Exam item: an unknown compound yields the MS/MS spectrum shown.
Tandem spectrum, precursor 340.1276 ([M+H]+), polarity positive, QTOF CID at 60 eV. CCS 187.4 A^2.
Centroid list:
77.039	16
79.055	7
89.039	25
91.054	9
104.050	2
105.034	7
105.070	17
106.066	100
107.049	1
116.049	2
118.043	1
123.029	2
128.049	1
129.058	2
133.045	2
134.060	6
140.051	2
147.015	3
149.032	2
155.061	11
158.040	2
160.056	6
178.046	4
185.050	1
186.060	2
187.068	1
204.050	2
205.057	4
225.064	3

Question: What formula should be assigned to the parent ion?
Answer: C16H17F3N3O2+
Question: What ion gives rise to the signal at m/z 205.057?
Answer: C11H7F2N2+
Question: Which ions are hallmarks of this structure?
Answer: 105.034 = benzoyl; 91.054 = benzyl/tropylium; 77.039 = phenyl
Question: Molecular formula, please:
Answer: C16H16F3N3O2
Question: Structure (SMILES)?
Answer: O=C(NC1CC(O)C1)c1ccc(Cn2ccc(C(F)(F)F)n2)cc1
